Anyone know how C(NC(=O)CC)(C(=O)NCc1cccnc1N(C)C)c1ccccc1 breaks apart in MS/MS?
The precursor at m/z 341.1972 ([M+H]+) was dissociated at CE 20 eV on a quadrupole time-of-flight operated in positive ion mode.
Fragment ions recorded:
- > 30 %: 123.0922 [C7H11N2+]; 135.0922 [C8H11N2+]; 341.1981 [C19H25N4O2+]
- 5–30 %: 162.0917 [C10H12NO+]; 190.0867 [C11H12NO2+]
- ≤ 5 %: 106.0656 [C7H8N+]; 152.1188 [C8H14N3+]
Collision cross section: 182.5
